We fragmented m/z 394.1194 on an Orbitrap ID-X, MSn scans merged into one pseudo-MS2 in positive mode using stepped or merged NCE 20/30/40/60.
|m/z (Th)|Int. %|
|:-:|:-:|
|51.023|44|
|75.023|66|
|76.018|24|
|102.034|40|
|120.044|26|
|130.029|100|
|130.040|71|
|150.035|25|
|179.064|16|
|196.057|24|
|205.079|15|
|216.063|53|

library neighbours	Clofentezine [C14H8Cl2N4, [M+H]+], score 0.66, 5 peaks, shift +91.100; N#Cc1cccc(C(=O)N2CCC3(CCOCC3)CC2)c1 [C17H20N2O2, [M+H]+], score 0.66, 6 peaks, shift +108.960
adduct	[M+H]+
formula	C19H18F3N3OS
fragments	216.063 C10H9F3NO+, 130.029 C8H4NO+, 120.044 C7H6NO+, 102.034 C7H4N+, 75.023 C6H3+
smiles	Cc1nn(CCNC(=O)c2ccccc2C(F)(F)F)c(C)c1-c1cccs1
